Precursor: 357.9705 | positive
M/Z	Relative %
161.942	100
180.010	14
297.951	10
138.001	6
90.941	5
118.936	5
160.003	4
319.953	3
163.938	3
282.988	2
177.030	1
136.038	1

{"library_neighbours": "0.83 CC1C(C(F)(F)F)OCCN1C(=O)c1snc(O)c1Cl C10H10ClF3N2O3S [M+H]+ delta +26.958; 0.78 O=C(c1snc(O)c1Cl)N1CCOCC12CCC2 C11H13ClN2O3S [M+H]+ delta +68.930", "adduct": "[M+H]+", "formula": "C10H7ClF3N3O2S2", "fragments": "319.953 C10H5ClF2N3OS2+; 297.951 C10H5ClN3O2S2+; 180.010 C6H5F3NS+; 161.942 C4HClNO2S+; 160.003 C6H4F2NS+; 138.001 C6H4NOS+", "smiles": "Cc1csc(C(NC(=O)c2snc(O)c2Cl)C(F)(F)F)n1", "instrument": "Bruker timsTOF Pro 2", "collision_energy": "40 eV"}
